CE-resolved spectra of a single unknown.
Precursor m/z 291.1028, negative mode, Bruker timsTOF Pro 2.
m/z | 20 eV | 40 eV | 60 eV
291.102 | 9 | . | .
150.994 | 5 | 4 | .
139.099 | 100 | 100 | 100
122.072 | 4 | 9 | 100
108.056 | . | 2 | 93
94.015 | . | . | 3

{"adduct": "[M-H]-", "formula": "C14H17ClN4O", "smiles": "c1ccc(Cl)cc1CC(=O)NC(CC)c1nc(C)n[nH]1", "name": "2-(3-chlorophenyl)-N-[1-(3-methyl-1H-1,2,4-triazol-5-yl)propyl]acetamide"}
